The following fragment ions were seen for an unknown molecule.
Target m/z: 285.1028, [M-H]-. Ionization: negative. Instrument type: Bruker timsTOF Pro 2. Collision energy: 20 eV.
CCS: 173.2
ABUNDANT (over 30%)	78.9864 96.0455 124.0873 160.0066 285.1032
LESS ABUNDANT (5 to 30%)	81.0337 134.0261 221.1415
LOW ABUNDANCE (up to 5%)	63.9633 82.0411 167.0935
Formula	C11H18N4O3S
Smiles	CC(C)n1ccc(NC(=O)NC2CCS(=O)(=O)C2)n1
